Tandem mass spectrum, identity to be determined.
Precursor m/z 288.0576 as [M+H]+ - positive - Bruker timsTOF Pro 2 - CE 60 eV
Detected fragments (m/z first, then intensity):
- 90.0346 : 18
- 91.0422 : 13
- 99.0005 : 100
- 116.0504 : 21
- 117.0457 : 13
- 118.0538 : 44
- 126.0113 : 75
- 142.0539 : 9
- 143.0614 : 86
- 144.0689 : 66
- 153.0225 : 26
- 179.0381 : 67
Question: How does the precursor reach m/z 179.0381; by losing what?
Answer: C2H7NO2S
Question: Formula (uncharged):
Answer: C11H14ClN3O2S
Question: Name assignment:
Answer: N-[1-(5-chloro-1H-1,3-benzodiazol-2-yl)ethyl]-N-methylmethanesulfonamide
Question: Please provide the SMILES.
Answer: c1c(Cl)ccc2[nH]c(C(C)N(C)S(C)(=O)=O)nc12
